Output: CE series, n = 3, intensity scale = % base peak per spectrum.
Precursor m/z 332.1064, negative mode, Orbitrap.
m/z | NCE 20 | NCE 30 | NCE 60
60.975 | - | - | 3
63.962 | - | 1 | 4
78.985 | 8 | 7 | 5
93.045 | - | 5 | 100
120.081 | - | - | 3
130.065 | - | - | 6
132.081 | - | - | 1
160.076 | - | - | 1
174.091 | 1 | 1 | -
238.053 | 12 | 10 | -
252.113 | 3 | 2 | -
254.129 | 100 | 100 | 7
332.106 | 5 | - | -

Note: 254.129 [C15H16N3O-] is the top peak at low CE, replaced by 93.045 [C5H5N2-] once the energy is high.
Adduct	[M-H]-
Fragments	254.129 C15H16N3O-, 238.053 C11H12NO3S-, 93.045 C5H5N2-
Formula	C16H19N3O3S
Smiles	Cc1ccc(C)c(N(CC(=O)Nc2cccnc2)S(C)(=O)=O)c1
Name	2-[2,5-dimethyl(methylsulfonyl)anilino]-N-(3-pyridinyl)acetamide
